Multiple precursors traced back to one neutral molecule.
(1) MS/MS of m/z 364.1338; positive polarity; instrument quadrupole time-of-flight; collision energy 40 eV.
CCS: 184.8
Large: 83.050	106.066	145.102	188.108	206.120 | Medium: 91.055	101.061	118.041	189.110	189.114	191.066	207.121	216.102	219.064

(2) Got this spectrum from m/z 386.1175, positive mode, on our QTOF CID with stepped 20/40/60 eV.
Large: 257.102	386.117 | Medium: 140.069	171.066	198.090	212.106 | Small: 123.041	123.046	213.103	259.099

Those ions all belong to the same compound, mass 363.1265 from 364.1338 as [M+H]+, 363.1283 from 386.1175 as [M+Na]+.
Question: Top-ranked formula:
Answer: C19H19F2NO4
Question: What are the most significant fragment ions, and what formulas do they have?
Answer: from the [M+H]+ precursor, 219.064 C12H11O4+; 216.102 C13H14NO2+; 191.066 C12H9F2+; 101.061 C5H9O2+; 83.050 C5H7O+
Question: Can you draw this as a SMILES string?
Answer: CC(CNC(=O)C(Oc1ccc(F)c(F)c1)c1ccccc1)CC(=O)O
